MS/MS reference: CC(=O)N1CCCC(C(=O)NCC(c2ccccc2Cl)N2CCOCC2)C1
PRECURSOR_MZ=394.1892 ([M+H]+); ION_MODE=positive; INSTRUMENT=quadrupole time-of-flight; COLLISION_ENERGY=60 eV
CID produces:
112.076 1000 C6H10NO+, 84.081 489 C5H10N+, 126.092 116 C7H12NO+, 154.042 49 C8H9ClN+, 69.070 42 C5H9+, 118.065 26 C8H8N+, 119.073 26 C8H9N+, 247.100 20 C14H16ClN2+
CCS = 185.6
